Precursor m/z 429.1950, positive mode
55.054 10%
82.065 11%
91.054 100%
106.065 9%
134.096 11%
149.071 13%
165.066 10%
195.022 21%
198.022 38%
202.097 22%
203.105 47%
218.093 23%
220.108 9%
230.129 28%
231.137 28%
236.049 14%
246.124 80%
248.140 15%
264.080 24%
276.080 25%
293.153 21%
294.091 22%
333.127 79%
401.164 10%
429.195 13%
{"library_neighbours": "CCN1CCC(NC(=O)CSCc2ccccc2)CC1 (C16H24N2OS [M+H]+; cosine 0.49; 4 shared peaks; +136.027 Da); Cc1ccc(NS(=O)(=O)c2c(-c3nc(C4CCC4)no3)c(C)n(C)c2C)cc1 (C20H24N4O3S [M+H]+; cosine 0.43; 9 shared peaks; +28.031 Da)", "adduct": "[M+H]+", "candidate_formulas": "C12H26F2N10O3S (-0.2 ppm), C22H28N4O3S (-1.1 ppm), C14H27ClF6N6 (-3.0 ppm); 75 CHNOPSFCl formulas within 5 ppm", "formula": "C22H28N4O3S", "fragments": "264.080 C12H14N3O2S+, 230.129 C13H16N3O+, 91.054 C7H7+", "diagnostic_ions": "91.054 = benzyl/tropylium", "groups": "sulfonamide; benzene ring", "smiles": "CCN(Cc1ccccc1)S(=O)(=O)c1c(C)c(-c2nnc(C3CCC3)o2)n(C)c1C", "instrument": "Orbitrap ID-X", "collision_energy": "NCE 45%"}
